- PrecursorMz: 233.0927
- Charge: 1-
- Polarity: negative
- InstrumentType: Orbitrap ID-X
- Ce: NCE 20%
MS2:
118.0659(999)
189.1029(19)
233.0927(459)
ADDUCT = [M-H]-
FORMULA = C12H14N2O3
PRECURSOR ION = C12H13N2O3-
FRAGMENTS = 118.0659 C8H8N-
SMILES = CCN1C(=O)CC(C(=O)O)C1c1cccnc1
